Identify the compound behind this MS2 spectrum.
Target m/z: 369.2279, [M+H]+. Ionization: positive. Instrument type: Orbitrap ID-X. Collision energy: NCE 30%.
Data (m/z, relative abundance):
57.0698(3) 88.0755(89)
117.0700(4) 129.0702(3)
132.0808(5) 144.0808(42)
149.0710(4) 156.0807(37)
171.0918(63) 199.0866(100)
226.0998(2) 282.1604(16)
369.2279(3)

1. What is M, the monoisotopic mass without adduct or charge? 368.2212
2. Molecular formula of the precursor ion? C21H29N4O2+
3. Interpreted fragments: 282.1604 C17H20N3O+, 171.0918 C11H11N2+, 156.0807 C11H10N+, 144.0808 C10H10N+, 88.0755 C4H10NO+
4. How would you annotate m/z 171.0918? C11H11N2+
5. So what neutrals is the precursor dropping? C4H9NO (morpholine) to 282.1604
6. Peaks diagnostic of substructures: 57.0698 = butyl cation
7. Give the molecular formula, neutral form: C21H28N4O2
8. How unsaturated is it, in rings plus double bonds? 10
9. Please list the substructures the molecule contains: tertiary amine, aniline nitrogen, nitrile, benzene ring, morpholine
10. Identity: 2-tert-butyl-5-{[2-(4-methylphenyl)-2-(morpholin-4-yl)ethyl]amino}-1,3-oxazole-4-carbonitrile
11. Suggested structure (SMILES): Cc1ccc(C(CNc2oc(C(C)(C)C)nc2C#N)N2CCOCC2)cc1
